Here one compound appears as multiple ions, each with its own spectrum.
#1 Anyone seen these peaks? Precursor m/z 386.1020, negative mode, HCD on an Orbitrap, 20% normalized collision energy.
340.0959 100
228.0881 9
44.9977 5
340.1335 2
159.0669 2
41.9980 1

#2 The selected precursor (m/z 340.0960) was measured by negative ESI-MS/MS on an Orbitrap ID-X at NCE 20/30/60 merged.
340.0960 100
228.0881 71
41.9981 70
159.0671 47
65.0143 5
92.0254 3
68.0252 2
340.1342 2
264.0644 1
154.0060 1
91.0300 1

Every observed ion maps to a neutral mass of 341.1038 from 386.1020 as [M+HCOO]-, 341.1033 from 340.0960 as [M-H]-.
Which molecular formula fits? C17H16ClN5O. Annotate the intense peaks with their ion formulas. from the [M-H]- precursor, 228.0881 C11H10N5O-; 159.0671 C8H7N4-; 65.0143 C3HN2-; 41.9981 CNO-. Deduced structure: O=C(NCCNc1cc(-n2cccc2)ncn1)c1ccccc1Cl.
